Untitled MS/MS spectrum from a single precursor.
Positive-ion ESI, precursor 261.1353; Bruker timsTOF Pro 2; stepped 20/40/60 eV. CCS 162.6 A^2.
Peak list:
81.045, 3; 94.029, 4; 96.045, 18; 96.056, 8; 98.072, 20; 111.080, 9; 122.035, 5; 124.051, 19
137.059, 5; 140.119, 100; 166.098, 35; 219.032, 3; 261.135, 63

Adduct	[M+H]+
Formula	C13H16N4O2
Groups	amide, phenol, pyridine, pyrazole
Smiles	CCCc1cc(NC(=O)c2ncccc2O)n(C)n1
